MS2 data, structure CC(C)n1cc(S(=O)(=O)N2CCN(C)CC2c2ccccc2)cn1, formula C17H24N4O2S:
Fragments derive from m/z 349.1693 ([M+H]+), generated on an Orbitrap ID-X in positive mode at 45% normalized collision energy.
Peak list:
strong (>30%): 173.0380 [C6H9N2O2S+] 134.0964 [C9H12N+] 130.9909 [C3H3N2O2S+] 146.0964 [C10H12N+]
medium (5-30%): 133.0886 [C9H11N+] 216.0804 [C8H14N3O2S+] 132.0807 [C9H10N+] 160.1122 [C11H14N+] 58.0651 [C3H8N+]
weak (<5%): 85.0759 [C4H9N2+] 117.0698 [C9H9+] 144.0808 [C10H10N+] 105.0698 [C8H9+] 158.0964 [C11H12N+] 176.1310 [C11H16N2+] 119.0728 [C8H9N+] 131.0729 [C9H9N+] 91.0542 [C7H7+] 129.0699 [C10H9+]
